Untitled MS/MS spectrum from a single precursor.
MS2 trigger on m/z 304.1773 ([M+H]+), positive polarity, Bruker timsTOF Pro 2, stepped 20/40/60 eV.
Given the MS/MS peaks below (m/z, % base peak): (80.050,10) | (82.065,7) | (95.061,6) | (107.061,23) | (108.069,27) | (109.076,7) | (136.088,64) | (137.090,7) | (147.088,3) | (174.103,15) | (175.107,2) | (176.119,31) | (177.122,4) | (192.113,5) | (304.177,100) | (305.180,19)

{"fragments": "176.119 C10H14N3+; 174.103 C10H12N3+; 136.088 C7H10N3+; 108.069 C6H8N2+; 107.061 C6H7N2+; 95.061 C5H7N2+; 82.065 C5H8N+; 80.050 C5H6N+", "formula": "C15H21N5O2", "rdbe": "8", "smiles": "CCn1cc(OC2CN(Cc3ncc(C)cn3)CC2O)cn1"}
